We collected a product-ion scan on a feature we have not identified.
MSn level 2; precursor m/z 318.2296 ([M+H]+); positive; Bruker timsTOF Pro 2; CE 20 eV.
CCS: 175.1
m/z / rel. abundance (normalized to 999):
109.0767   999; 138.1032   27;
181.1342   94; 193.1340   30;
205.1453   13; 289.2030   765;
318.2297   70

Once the [M+H]+ adduct is accounted for, M = 318.2296 - 1.0073 = 317.2223 Da.
There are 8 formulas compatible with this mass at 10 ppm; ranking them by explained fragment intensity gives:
C17H27N5O +2.4 ppm, 100%
C14H28FN5O2 -1.2 ppm, 98%
C15H32N3O2P -2.8 ppm, 98%
C14H31N5OS -8.2 ppm, 58%
Tie-break: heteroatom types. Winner C17H27N5O (+2.4 ppm, RDBE 7); runner-up C14H28FN5O2 needs more element kinds.
Assign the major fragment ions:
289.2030 C16H25N4O+, loss of CH3N
193.1340 C11H17N2O+, loss of C6H11N3
181.1342 C10H17N2O+, loss of C7H11N3
109.0767 C6H9N2+, loss of C11H19N3O
Best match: CCn1nccc1C1OCCCC1CNCc1c(C)cnn1C [C17H27N5O]
